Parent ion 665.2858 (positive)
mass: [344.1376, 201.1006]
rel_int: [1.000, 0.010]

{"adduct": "[2M+Na]+", "formula": "C19H19N3O2", "fragments": "344.1376 C19H19N3NaO2+", "rdbe": "12", "groups": "amide, benzene ring, indole", "smiles": "c1ccc2[nH]c(C(=O)NC(C)c3cccc(NC(C)=O)c3)cc2c1", "instrument": "Bruker timsTOF Pro 2", "collision_energy": "stepped 20/40/60 eV", "ccs": "247.8"}
